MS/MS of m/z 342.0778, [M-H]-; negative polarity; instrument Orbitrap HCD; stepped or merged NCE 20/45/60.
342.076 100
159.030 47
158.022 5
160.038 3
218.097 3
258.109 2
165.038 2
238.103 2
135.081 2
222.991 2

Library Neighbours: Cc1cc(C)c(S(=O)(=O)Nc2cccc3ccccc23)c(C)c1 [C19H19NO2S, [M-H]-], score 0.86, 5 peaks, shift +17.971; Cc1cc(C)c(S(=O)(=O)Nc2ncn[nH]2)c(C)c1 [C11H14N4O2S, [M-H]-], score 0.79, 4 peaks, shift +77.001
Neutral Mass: 343.0854
Formula: C16H16F3NO2S
Fragments: 160.038 C7H5F3N-, 158.022 C7H3F3N-
Groups: aniline nitrogen, sulfonamide, benzene ring, trifluoromethyl
Name: m-3M3FBS
Smiles: C(F)(F)(F)c1cccc(NS(=O)(=O)c2c(C)cc(C)cc2C)c1
